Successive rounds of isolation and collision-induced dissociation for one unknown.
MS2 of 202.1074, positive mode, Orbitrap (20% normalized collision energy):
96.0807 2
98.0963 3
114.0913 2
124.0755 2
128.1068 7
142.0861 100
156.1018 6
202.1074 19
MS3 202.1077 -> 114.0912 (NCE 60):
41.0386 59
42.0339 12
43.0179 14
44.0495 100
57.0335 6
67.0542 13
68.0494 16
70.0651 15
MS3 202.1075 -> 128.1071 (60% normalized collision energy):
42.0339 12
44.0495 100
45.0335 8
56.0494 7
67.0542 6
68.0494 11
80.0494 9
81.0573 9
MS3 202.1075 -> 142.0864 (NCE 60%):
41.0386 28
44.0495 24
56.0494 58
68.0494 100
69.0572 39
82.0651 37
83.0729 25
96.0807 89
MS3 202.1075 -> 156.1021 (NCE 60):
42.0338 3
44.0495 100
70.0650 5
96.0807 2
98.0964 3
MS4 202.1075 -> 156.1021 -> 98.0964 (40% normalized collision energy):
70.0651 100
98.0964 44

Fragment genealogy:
C9H16NO4+ -(C3H4O3)-> C6H12NO+
C9H16NO4+ -(C2H2O3)-> C7H14NO+
C9H16NO4+ -(C2H4O2)-> C7H12NO2+
C9H16NO4+ -(CH2O2)-> C8H14NO2+ -(C2H2O2)-> C6H12N+
- Determine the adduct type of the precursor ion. [M+H]+
- Candidate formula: C9H15NO4
- Please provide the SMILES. COC1CCCCN(CC(=O)O)C1=O
